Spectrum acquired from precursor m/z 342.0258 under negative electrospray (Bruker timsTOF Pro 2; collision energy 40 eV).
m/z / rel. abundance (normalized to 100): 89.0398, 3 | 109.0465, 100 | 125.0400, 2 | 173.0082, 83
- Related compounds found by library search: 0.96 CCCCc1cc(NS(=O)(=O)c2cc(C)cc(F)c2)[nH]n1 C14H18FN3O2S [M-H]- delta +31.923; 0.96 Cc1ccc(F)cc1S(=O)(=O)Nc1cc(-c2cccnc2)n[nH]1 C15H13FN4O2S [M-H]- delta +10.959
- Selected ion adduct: [M-H]-
- Monoisotopic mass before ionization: 343.0326
- Formula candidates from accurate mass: C14H11F2NO5S (+1.4 ppm), C10H18NO6PS2 (+5.1 ppm), C8H12Cl2FN7O3 (-9.3 ppm); 107 CHNOPSFCl formulas within 10 ppm
- Determine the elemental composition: C14H11F2NO5S
- Interpreted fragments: 173.0082 C7H6FO2S-; 89.0398 C7H5-
- Structure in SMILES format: Fc1cccc(O)c1NS(=O)(=O)c1cc(C)c(F)c(C(=O)O)c1
